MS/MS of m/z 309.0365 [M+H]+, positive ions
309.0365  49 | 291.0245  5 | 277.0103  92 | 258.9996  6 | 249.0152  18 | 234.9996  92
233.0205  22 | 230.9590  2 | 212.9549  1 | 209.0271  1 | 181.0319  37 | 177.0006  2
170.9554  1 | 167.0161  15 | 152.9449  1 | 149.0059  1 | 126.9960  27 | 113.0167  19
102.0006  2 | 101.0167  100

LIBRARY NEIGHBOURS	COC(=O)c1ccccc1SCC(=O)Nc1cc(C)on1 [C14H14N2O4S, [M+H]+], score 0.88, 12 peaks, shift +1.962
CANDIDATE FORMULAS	C13H12N2O3S2 (+0.9 ppm), C9H8F3N4O3P (+2.0 ppm), C15H11Cl2FN2 (+2.9 ppm), C10H5FN6O5 (-4.3 ppm), C10H10F6O2S (-4.4 ppm); 43 CHNOPSFCl formulas within 5 ppm
FORMULA	C13H12N2O3S2
GROUPS	ester; amide; methoxy; thioether; benzene ring; thiazole
SMILES	COC(=O)c1ccccc1SCC(=O)Nc1nccs1
INSTRUMENT	Orbitrap ID-X
COLLISION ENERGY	NCE 20%
